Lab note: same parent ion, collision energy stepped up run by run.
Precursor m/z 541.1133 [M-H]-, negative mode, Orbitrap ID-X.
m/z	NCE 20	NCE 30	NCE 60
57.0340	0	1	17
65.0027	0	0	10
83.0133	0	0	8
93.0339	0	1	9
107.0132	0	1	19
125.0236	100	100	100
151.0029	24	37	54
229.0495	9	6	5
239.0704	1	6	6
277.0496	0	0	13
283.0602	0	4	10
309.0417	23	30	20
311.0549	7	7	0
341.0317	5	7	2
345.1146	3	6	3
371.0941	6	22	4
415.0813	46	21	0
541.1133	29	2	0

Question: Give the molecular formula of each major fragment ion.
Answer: 415.0813 C24H15O7-, 371.0941 C23H15O5-, 309.0417 C17H9O6-, 277.0496 C17H9O4-, 151.0029 C7H3O4-, 125.0236 C6H5O3-, 107.0132 C6H3O2-, 57.0340 C3H5O-
Question: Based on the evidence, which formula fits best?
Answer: C30H22O10
Question: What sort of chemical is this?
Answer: Phenylpropanoids and polyketides > Flavonoids > Biflavonoids and polyflavonoids
Question: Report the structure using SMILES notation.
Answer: O=C1c2c(O)cc(O)cc2OC(c2ccc(O)cc2)C1C1C(=O)c2c(O)cc(O)cc2OC1c1ccc(O)cc1
Question: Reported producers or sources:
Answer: Stellera chamaejasme, Wikstroemia sikokiana, Diphysa robinioides, among others
